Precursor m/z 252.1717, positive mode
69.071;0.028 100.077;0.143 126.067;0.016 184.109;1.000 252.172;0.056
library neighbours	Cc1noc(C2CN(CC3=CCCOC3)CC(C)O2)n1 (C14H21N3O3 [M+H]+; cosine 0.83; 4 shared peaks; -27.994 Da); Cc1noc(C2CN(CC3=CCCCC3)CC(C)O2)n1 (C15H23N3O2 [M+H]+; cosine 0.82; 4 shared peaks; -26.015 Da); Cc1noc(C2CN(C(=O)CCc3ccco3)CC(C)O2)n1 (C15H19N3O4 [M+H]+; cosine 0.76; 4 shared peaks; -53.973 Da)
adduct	[M+H]+
formula	C13H21N3O2
diagnostic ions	100.077 = methylene-morpholinium, 69.071 = prenyl cation
rdbe	5
smiles	CC(C)=CCN1CC(C)OC(c2nc(C)no2)C1
instrument	Bruker timsTOF Pro 2
collision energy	20 eV
ccs	165.0
